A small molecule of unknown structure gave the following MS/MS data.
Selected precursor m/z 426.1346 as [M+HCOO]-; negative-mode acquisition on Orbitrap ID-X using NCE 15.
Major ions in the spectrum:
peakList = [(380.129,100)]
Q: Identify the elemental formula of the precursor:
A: C18H24N3O7S-
Q: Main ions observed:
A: 380.129 C17H22N3O5S-
Q: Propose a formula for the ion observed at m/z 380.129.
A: C17H22N3O5S-
Q: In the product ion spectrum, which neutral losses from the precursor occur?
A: CH2O2 (formic acid from the adduct) to 380.129
Q: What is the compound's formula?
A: C17H23N3O5S
Q: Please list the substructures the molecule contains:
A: imide; methoxy; sulfonamide; urea; benzene ring; piperidine
Q: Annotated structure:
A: COCc1ccccc1S(=O)(=O)N1CCC(C2(C)NC(=O)NC2=O)CC1
